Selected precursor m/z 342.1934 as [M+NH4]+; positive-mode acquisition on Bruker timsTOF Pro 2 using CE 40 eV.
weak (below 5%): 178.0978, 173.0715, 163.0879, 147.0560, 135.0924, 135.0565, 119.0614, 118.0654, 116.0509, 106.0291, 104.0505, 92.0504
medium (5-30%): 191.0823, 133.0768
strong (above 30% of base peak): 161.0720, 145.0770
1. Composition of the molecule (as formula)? C18H20N4O2
2. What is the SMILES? CC(C)Oc1ccc(C(=O)N(CCC#N)Cc2ccccn2)cn1
3. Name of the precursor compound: N-(2-cyanoethyl)-6-(propan-2-yloxy)-N-[(pyridin-2-yl)methyl]pyridine-3-carboxamide
